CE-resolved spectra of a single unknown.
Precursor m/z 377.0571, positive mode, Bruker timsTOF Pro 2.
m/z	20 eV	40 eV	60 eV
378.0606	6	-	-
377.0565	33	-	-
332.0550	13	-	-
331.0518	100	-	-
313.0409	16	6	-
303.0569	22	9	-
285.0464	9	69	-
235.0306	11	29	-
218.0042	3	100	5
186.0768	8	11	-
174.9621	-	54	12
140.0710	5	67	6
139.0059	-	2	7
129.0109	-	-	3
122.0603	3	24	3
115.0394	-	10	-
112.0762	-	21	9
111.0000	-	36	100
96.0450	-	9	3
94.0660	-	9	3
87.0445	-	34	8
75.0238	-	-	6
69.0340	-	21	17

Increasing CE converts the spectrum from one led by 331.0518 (C13H16ClN2O4S+) to one led by 111.0000 (C6H4Cl+).
adduct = [M+H]+
fragments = 331.0518 C13H16ClN2O4S+, 313.0409 C13H14ClN2O3S+, 303.0569 C12H16ClN2O3S+, 285.0464 C12H14ClN2O2S+, 235.0306 C8H12ClN2O2S+, 218.0042 C8H9ClNO2S+, 186.0768 C8H12NO4+, 174.9621 C6H4ClO2S+
formula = C14H17ClN2O6S
smiles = O=C(O)C1CCC(C(=O)NCCNS(=O)(=O)c2cccc(Cl)c2)O1
